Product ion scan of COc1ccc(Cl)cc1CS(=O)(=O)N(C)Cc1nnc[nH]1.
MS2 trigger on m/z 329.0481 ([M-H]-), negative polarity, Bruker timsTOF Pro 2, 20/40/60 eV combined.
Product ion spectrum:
81.0332  0.07
92.9894  0.15 <CH3NO2S->
111.0676  0.67 <C4H7N4->
140.0030  0.09
140.0272  0.06
152.0272  0.08
155.0264  0.09 <C8H8ClO->
168.0218  0.24
189.0451  0.30 <C5H9N4O2S->
215.9889  0.16 <C8H7ClNO2S->
248.0159  1.00 <C9H11ClNO3S->
329.0498  0.25 <C12H14ClN4O3S->
Ion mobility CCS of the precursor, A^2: 168.0
